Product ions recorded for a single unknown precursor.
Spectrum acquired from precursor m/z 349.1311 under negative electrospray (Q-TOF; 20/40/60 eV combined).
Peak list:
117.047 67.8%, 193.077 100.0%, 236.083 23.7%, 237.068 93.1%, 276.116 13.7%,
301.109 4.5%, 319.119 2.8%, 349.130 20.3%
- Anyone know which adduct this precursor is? [M-H]-
- Neutral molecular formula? C19H18N4O3
- Identify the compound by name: 4-[4-(1H-1,3-benzodiazol-1-yl)benzoyl]morpholine-3-carboxamide
- What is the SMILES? NC(=O)C1COCCN1C(=O)c1ccc(-n2cnc3ccccc32)cc1
